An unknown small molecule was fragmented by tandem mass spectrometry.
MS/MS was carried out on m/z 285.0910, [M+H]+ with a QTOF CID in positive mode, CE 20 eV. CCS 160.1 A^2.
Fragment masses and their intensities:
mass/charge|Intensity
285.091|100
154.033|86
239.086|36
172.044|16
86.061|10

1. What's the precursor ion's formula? C12H17N2O4S+
2. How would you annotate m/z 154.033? C7H8NOS+
3. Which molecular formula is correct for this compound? C12H16N2O4S
4. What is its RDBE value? 6
5. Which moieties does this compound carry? carboxylic acid; amide; morpholine; thiazole
6. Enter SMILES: OC(=O)C1CN(C(=O)c2csc(C(C)C)n2)CCO1
7. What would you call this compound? 4-[2-(propan-2-yl)-1,3-thiazole-4-carbonyl]morpholine-2-carboxylic acid
